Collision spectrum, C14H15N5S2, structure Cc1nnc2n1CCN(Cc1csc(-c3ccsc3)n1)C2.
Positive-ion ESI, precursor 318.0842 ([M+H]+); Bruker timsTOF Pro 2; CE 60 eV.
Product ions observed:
strong (>30%): 70.9953 110.0065 [C5H4NS+] 110.0719 [C5H8N3+] 123.0673 [C5H7N4+] 137.0829 [C6H9N4+] 138.0906 [C6H10N4+]
medium (5-30%): 83.0482 [C3H5N3+] 84.0559 [C3H6N3+] 96.0560 [C4H6N3+] 109.0766 [C6H9N2+] 152.9831 179.9940 [C8H6NS2+]
